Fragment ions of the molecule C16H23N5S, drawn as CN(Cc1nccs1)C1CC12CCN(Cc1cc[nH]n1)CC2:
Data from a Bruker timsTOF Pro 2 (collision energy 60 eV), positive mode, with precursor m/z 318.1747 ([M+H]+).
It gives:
# Major, > 30 %
81.0463
# Moderate, 5–30 %
79.0551 / 80.0503 / 80.0625 / 82.0657 / 94.0659 / 98.0065 / 108.0816 / 109.0883 / 110.0968
# Minor, ≤ 5 %
68.0505 / 77.0397 / 91.0551 / 93.0581 / 106.0658
CCS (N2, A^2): 168.9
